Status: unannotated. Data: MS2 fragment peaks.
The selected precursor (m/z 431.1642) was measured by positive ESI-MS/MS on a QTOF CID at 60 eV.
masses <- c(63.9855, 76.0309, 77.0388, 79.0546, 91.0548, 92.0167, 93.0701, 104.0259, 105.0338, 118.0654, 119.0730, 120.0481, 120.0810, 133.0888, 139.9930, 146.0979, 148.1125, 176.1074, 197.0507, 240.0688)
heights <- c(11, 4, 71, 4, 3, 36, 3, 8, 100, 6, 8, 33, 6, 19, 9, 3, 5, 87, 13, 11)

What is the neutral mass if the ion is [M+H]+? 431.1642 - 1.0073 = 430.1569 Da.
Of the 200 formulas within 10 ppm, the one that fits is C22H26N2O5S (+1.6 ppm, RDBE 11).
Interpreting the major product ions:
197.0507 C9H11NO2S+, loss of C13H16NO3
176.1074 C11H14NO+, loss of C11H13NO4S
133.0888 C9H11N+, loss of C13H16NO5S
120.0481 C4H10NOS+, loss of C18H17NO4
105.0338 C7H5O+, loss of C15H22N2O4S; benzoyl
92.0167 C2H6NOS+, loss of C20H21NO4
77.0388 C6H5+, loss of C16H22N2O5S; phenyl
Here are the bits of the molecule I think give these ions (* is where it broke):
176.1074 *CC(=O)N1c2ccccc2CC1C
133.0888 *N1c2ccccc2CC1C
105.0338 *C(=O)c1ccc(*)cc1
Candidate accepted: CCN(CC)S(=O)(=O)c1ccc(C(=O)OCC(=O)N2c3ccccc3CC2C)cc1, C22H26N2O5S.
